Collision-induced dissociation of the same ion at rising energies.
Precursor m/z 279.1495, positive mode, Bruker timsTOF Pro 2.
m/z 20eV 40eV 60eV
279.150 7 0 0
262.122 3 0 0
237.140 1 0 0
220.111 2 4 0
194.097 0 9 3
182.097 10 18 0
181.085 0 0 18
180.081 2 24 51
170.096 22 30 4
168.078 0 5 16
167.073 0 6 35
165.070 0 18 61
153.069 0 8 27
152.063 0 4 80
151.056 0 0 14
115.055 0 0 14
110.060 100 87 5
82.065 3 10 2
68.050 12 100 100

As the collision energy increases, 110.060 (C6H8NO+) gives way to 68.050 (C4H6N+) as the dominant ion.
Adduct: [M+H]+
What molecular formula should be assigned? C18H18N2O
Annotation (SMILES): Cc1noc(C)c1CNc1ccccc1-c1ccccc1
